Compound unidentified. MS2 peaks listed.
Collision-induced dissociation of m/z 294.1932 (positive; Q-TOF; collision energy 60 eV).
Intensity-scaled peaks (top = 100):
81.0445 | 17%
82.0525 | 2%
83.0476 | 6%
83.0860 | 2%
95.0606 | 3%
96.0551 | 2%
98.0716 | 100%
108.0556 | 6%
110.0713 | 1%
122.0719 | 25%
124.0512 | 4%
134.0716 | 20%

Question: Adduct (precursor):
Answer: [M+H]+
Question: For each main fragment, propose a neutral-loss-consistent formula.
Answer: 134.0716 C7H8N3+, 122.0719 C6H8N3+, 98.0716 C4H8N3+, 83.0476 C5H7O+, 81.0445 C4H5N2+
Question: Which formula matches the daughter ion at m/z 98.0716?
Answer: C4H8N3+
Question: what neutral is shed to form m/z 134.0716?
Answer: C7H16N2O2
Question: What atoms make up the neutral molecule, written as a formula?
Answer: C14H23N5O2
Question: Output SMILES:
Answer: C(CNC(=O)NC1CCCCC1)C(=O)Nc1ccn(C)n1
